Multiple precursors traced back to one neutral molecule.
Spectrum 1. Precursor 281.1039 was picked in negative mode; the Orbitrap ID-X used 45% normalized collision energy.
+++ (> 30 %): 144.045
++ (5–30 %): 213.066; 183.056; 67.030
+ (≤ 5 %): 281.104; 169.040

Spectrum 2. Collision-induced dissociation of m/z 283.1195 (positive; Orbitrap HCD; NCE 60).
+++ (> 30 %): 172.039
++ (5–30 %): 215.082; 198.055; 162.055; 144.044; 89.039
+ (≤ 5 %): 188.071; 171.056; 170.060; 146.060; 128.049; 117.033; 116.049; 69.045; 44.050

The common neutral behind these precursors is 282.1112 from 281.1039 as [M-H]-; 282.1122 from 283.1195 as [M+H]+.
{"formula": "C15H14N4O2", "fragments": "from the [M-H]- precursor, 213.066 C12H9N2O2-, 183.056 C11H7N2O-, 169.040 C10H5N2O-, 144.045 C9H6NO-, 67.030 C3H3N2-", "name": "EiM08-40244", "smiles": "O=C(NCCn1ccnc1)c1c[nH]c(=O)c2ccccc12"}
